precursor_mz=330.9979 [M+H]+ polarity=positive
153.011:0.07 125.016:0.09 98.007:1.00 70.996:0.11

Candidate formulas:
C12H11ClN2O3S2 (+2.0 ppm), C11H6ClF2N4O2P (+6.4 ppm), C11H4F2N2O8 (-8.9 ppm); 117 CHNOPSFCl formulas within 10 ppm
Composition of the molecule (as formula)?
C12H11ClN2O3S2
Formula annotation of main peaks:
98.007 C4H4NS+
Putative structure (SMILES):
O=S(=O)(NCc1cscn1)c1cc(Cl)cc2c1OCC2
Instrument:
Bruker timsTOF Pro 2
Which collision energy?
40 eV
Collision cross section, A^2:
173.0
